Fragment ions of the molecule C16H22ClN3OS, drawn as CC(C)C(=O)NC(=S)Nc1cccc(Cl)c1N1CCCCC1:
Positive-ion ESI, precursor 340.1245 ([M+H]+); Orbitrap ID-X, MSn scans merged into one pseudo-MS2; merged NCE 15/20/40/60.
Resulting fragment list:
(41.0386 11) / (65.0385 3) / (69.0698 19) / (90.0337 3) / (117.0446 2) / (118.0525 2) / (127.0182 3) / (150.0245 11) / (152.0135 6) / (153.0213 28) / (184.9934 41) / (196.9934 21) / (253.0560 100) / (340.1241 11)
